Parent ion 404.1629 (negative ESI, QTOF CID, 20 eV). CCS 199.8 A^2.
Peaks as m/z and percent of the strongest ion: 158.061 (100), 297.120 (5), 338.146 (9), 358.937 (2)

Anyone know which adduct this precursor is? [M+HCOO]-. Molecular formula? C19H22FN3O3. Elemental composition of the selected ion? C20H23FN3O5-. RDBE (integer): 10. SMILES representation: Cc1noc(C2CC(O)C(CNC(=O)C3(c4ccccc4F)CC3)C2)n1.
